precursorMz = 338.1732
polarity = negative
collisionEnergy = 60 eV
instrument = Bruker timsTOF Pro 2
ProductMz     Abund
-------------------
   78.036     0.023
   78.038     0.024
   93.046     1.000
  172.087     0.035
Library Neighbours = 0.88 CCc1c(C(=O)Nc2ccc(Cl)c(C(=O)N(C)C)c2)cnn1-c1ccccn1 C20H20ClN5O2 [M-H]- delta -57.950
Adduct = [M-H]-
Formula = C17H21N7O
Fragments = 172.087 C10H10N3-; 93.046 C5H5N2-
Smiles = CCc1c(C(=O)NCc2nncn2C(C)C)cnn1-c1ccccn1
